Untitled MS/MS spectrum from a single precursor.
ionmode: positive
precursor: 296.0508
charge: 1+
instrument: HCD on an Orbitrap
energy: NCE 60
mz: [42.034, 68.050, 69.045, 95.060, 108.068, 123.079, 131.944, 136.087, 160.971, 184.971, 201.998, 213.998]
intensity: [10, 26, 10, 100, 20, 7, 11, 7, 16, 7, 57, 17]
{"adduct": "[M+H]+", "formula": "C11H14BrN5", "smiles": "c1(C)nc(C)c(Br)c(NCCc2ccn[nH]2)n1"}
